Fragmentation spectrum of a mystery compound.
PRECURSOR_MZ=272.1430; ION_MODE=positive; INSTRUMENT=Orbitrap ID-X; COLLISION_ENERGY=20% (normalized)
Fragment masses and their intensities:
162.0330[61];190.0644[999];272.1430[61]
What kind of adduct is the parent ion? [M+H]+
Molecular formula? C12H21N3O2S
Give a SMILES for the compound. CCn1cncc1S(=O)(=O)N(C)C1(C)CCCC1
